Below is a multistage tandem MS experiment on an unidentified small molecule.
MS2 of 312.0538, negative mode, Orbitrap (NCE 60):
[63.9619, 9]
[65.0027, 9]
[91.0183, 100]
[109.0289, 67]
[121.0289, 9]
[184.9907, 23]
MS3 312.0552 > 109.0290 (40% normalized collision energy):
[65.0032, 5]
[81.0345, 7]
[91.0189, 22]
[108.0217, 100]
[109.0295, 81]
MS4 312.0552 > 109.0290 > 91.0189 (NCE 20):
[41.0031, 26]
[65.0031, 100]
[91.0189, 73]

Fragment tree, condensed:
C13H14NO6S- -(C7H9NO4S)-> C6H5O2- -(H2O)-> C6H3O-
- Which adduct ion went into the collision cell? [M-H]-
- What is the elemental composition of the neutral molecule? C13H15NO6S
- Structure, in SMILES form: CC1CCC(C(=O)O)N1S(=O)(=O)c1ccc2c(c1)OCO2
